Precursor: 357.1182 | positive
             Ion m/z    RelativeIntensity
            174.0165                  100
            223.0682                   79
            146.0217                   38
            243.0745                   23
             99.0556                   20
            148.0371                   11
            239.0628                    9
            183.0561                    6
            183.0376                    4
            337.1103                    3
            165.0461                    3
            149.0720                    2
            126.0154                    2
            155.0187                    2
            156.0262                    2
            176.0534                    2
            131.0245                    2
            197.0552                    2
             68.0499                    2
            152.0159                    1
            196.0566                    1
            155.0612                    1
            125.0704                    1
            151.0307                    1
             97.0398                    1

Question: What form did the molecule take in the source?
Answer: [M+H]+
Question: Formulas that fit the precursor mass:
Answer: C15H15F3N4O3 (+3.6 ppm), C15H23F3O2S2 (+5.0 ppm), C14H23ClF2N2O2S (-7.7 ppm); 101 CHNOPSFCl formulas within 10 ppm
Question: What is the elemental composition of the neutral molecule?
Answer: C15H15F3N4O3
Question: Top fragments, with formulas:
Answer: 243.0745 C11H10F3N2O+, 223.0682 C11H9F2N2O+, 174.0165 C7H3F3NO+, 146.0217 C6H3F3N+, 99.0556 C4H7N2O+
Question: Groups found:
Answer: amide, alcohol, pyridine, pyrrolidine, pyrazole, trifluoromethyl
Question: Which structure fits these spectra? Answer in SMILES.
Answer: Cn1cc(OC2CN(C(=O)c3ccncc3C(F)(F)F)CC2O)cn1
Question: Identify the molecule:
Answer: (3R,4R)-4-[(1-methyl-1H-pyrazol-4-yl)oxy]-1-[3-(trifluoromethyl)pyridine-4-carbonyl]pyrrolidin-3-ol
Question: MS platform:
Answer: Bruker timsTOF Pro 2
Question: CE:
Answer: 40 eV
Question: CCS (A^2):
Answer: 178.0
